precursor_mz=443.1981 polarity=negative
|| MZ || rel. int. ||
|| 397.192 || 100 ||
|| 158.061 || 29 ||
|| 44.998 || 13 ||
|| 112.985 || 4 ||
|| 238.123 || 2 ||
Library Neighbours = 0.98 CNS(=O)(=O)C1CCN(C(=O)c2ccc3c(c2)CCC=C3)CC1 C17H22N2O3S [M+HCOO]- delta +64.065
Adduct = [M+HCOO]-
Neutral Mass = 398.1994
Candidate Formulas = C26H26N2O2 (+1.2 ppm), C23H27FN2O3 (-1.7 ppm), C14H29F2N6O3P (-2.0 ppm); 41 CHNOPSFCl formulas within 5 ppm
Formula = C26H26N2O2
Fragments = 397.192 C26H25N2O2-, 158.061 C10H8NO-
Neutral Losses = CH2O2 (formic acid from the adduct) to 397.192
Rdbe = 15
Smiles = CC(NC(=O)C(Cc1ccccc1)Cc1ccccc1)c1ccc2c(c1)CC(=O)N2
Instrument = Orbitrap ID-X
Collision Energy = 15% (normalized)
